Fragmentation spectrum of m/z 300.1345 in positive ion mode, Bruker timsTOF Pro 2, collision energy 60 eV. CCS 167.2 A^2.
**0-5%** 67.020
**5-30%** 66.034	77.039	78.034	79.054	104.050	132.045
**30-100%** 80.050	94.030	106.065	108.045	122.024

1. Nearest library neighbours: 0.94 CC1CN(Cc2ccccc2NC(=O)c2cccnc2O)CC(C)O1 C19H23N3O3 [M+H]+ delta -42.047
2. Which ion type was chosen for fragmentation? [M+H]+
3. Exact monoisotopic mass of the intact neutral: 299.1270
4. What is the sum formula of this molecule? C16H17N3O3
5. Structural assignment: CC(=O)N(C)Cc1ccccc1NC(=O)c1cccnc1O
